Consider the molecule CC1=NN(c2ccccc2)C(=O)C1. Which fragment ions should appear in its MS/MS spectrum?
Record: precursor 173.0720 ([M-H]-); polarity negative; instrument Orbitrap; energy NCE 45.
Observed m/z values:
data <- data.frame(mz = c(41.003, 41.998, 52.019, 65.998, 80.014, 81.022, 92.050, 96.032, 118.066, 157.041, 173.072),
  intensity = c(0.11, 0.09, 0.11, 0.32, 0.05, 0.03, 1.00, 0.07, 0.08, 0.10, 0.28),
  annotation = c("C2HO-", "CNO-", "C3H2N-", "C3NO-", "C4H2NO-", "C4H3NO-", "C6H6N-", "C4H4N2O-", "C8H8N-", "C9H5N2O-", "C10H9N2O-"))
